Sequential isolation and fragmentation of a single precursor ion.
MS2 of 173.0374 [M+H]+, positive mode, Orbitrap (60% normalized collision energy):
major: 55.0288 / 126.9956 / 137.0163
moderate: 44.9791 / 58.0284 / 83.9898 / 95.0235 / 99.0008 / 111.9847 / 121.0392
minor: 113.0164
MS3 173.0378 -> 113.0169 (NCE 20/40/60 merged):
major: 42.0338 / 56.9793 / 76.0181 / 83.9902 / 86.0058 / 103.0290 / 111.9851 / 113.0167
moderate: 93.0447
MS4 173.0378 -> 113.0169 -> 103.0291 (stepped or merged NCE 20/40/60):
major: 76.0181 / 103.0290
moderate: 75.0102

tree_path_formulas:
C6H9N2O2S+ -(C2H4O2)-> C4H5N2S+
{"formula": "C6H8N2O2S", "smiles": "C(=O)(O)c1ncsc1NCC"}
